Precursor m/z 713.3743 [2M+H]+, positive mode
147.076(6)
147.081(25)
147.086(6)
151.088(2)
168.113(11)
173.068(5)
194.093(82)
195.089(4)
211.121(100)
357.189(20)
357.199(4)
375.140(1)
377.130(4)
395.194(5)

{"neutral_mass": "356.1848", "formula": "C19H24N4O3", "precursor_ion": "C38H49N8O6+", "fragments": "211.121 C9H15N4O2+, 195.089 C8H11N4O2+, 194.093 C9H12N3O2+, 168.113 C8H14N3O+, 147.081 C10H11O+", "name": "N-(4-methoxy-2,3-dihydro-1H-inden-1-yl)-4-(3-methyl-1,2,4-oxadiazol-5-yl)piperidine-1-carboxamide", "smiles": "COc1cccc2c1CCC2NC(=O)N1CCC(c2nc(C)no2)CC1", "instrument": "Bruker timsTOF Pro 2", "collision_energy": "20/40/60 eV combined"}
